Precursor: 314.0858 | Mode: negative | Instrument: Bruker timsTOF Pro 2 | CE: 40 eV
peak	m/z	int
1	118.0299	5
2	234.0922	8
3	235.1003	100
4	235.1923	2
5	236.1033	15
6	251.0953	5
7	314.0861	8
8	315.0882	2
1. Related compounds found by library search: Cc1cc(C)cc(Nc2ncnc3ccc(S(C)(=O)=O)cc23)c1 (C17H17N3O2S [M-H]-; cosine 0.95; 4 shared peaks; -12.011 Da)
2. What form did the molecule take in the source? [M-H]-
3. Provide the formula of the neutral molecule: C17H17NO3S
4. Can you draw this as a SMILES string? S(C)(=O)(=O)c1ccc(NC(=O)c2ccc3c(c2)CCC3)cc1
